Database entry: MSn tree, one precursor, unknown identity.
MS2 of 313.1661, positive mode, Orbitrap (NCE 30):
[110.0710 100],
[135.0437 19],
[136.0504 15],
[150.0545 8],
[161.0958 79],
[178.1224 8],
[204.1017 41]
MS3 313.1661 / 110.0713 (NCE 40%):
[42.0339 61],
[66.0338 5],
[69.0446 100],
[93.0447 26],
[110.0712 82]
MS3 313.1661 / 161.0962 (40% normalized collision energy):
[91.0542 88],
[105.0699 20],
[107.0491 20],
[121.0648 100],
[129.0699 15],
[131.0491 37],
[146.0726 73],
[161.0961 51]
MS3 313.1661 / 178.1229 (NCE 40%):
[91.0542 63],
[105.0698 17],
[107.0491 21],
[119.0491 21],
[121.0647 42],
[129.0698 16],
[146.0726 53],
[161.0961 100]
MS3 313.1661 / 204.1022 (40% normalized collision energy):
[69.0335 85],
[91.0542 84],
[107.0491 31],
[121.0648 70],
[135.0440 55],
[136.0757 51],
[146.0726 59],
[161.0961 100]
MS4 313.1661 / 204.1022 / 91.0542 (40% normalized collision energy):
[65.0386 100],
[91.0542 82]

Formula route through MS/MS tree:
C17H21N4O2+, minus C12H13NO2 gives C5H8N3+
C17H21N4O2+, minus C6H8N4O gives C11H13O+
C17H21N4O2+, minus C6H5N3O gives C11H16NO+
C17H21N4O2+, minus C5H7N3 gives C12H14NO2+, minus C5H7NO2 gives C7H7+
ADDUCT: [M+H]+
FORMULA: C17H20N4O2
SMILES: n1ccc(NC(=O)N2CCCC2c2ccc(OC)cc2)nc1C
